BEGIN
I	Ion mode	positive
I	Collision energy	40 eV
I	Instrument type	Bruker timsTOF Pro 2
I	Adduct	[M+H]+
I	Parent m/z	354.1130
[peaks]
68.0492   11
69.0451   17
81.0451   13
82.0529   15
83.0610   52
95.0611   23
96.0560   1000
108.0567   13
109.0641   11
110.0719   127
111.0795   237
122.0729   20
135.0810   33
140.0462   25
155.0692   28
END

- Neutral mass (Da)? 353.1045
- Empirical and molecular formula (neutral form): C15H19N3O5S
- Which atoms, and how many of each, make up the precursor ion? C15H20N3O5S+
- Main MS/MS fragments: 110.0719 C5H8N3+; 96.0560 C4H6N3+; 83.0610 C4H7N2+
- Compute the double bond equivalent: 8
- Deduced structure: COc1cc(C)c(S(=O)(=O)NC(C(=O)O)c2ccnn2C)cc1C
- Name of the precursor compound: 2-(4-methoxy-2,5-dimethylbenzenesulfonamido)-2-(1-methyl-1H-pyrazol-5-yl)acetic acid
